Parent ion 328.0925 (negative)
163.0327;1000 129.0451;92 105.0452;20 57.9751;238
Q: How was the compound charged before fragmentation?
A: [M-H]-
Q: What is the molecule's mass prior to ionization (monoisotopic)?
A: 329.0998
Q: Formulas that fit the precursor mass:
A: C17H16FN3OS (-0.1 ppm), C10H24N3O3PS2 (+0.3 ppm), C10H16N7O4P (-1.1 ppm), C14H14F3N3O3 (+3.2 ppm), C8H16F5N3O5 (-3.8 ppm); 28 CHNOPSFCl formulas within 5 ppm
Q: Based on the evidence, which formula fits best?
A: C17H16FN3OS
Q: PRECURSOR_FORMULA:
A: C17H15FN3OS-
Q: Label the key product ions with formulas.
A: 129.0451 C8H5N2-
Q: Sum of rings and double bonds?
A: 11
Q: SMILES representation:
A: Cc1cc(C)c(C#N)c(SCCC(=O)Nc2ccc(F)cc2)n1
Q: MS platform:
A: Orbitrap ID-X
Q: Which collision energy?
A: NCE 60
